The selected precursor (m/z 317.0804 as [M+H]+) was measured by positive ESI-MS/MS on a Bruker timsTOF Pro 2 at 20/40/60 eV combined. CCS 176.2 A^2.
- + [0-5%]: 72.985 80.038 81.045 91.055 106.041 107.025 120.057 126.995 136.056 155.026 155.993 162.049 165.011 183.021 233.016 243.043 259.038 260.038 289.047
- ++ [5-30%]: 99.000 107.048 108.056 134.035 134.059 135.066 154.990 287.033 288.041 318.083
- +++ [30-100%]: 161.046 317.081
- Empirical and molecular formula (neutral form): C15H13ClN4O2
- Which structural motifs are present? amide; benzene ring; pyridine; aryl chloride
- Please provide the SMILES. n1cn2cc(NC(=O)c3ccc(Cl)cc3OCC)ccc2n1
